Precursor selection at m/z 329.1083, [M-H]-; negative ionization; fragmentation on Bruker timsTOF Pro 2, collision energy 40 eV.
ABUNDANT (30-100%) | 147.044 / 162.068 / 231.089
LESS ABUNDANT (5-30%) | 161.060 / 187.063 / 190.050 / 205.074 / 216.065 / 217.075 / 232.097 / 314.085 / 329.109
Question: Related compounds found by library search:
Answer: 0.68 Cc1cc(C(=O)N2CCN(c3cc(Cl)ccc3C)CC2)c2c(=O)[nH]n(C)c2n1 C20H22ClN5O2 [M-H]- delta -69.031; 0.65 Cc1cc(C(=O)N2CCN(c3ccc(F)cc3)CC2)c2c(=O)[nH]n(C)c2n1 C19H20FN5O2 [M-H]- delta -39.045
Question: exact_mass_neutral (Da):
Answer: 330.1150
Question: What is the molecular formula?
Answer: C16H18N4O2S
Question: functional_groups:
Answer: amide, pyridine, thiophene, pyrazole
Question: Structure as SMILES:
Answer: s1cccc1CC(C)NC(=O)c1cc(C)nc2c1c(=O)[nH]n2C
